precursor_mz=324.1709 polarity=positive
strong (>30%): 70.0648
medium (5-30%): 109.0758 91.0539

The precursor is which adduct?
[M+H]+
MONOISOTOPIC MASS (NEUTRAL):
323.1634
Possible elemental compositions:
C19H21N3O2 (+0.8 ppm), C16H25ClF3N (+2.7 ppm), C11H25N5O4S (+2.8 ppm), C17H26NO3P (-4.4 ppm); 16 CHNOPSFCl formulas within 5 ppm
Formula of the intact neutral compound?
C19H21N3O2
Write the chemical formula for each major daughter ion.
109.0758 C6H9N2+, 91.0539 C7H7+, 70.0648 C4H8N+
Canonical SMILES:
c1ccccc1CC(=O)N1CCCC1C(=O)Nc1cccc(C)n1
Which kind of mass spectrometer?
Orbitrap ID-X
Which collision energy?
NCE 60
